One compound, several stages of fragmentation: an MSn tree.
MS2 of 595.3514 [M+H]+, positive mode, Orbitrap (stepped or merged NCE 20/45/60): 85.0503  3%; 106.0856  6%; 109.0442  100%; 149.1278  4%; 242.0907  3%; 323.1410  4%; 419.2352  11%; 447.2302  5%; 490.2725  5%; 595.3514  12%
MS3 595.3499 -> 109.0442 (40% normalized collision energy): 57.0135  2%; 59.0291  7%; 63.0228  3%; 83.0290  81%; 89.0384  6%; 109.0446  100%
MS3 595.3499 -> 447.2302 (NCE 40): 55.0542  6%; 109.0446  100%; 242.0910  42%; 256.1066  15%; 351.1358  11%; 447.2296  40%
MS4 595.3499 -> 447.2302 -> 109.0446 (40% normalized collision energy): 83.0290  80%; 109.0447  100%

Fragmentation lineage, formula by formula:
C31H44FN8O3+ -(C24H38N8O3)-> C7H6F+
C31H44FN8O3+ -(C6H16N2O2)-> C25H28FN6O+ -(C18H22N6O)-> C7H6F+
{"formula": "C31H43FN8O3", "name": "AP-III-a4", "smiles": "NCCOCCOCCNC(=O)Cc1ccc(Nc2nc(NCc3ccc(F)cc3)nc(NCC3CCCCC3)n2)cc1"}
